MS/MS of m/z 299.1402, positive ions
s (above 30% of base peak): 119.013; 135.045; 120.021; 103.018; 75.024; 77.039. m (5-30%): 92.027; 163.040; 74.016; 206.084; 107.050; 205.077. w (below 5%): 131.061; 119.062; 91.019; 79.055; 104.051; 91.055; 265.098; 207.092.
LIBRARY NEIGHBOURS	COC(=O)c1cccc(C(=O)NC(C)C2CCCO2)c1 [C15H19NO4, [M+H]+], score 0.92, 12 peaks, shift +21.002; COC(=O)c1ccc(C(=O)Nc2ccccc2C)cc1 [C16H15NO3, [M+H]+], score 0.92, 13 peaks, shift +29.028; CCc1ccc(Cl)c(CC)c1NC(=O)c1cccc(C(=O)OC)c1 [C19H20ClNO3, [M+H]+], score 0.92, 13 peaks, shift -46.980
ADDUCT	[M+H]+
CANDIDATE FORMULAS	C15H23O4P (-1.6 ppm), C17H18N2O3 (+4.0 ppm), C14H22ClF3O (+6.0 ppm), C12H18F4N2O2 (+8.3 ppm), C22H18O (-9.5 ppm); 33 CHNOPSFCl formulas within 10 ppm
FORMULA	C17H18N2O3
DIAGNOSTIC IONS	77.039 = phenyl
SMILES	COC(=O)c1cccc(C(=O)Nc2ccccc2N(C)C)c1
INSTRUMENT	Bruker timsTOF Pro 2
COLLISION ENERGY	60 eV
